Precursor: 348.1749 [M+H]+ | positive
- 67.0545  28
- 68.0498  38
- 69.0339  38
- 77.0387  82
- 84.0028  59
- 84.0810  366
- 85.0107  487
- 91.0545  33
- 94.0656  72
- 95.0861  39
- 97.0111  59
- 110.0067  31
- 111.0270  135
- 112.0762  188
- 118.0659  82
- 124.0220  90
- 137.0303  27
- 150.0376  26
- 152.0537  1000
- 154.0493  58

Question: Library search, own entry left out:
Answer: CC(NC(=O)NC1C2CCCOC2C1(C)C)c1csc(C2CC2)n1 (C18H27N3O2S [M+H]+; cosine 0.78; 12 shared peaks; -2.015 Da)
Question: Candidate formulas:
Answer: C14H28ClF2NO4 (+0.4 ppm), C18H25N3O2S (+2.5 ppm), C17H27ClFNO3 (+3.7 ppm); 50 CHNOPSFCl formulas within 10 ppm
Question: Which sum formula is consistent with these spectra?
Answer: C18H25N3O2S
Question: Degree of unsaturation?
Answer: 8
Question: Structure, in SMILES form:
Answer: CC(NC(=O)C1CCCN(C(=O)C2CC2)C1)c1csc(C2CC2)n1
Question: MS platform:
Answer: Bruker timsTOF Pro 2
Question: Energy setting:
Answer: 60 eV
Question: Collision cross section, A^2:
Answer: 181.0
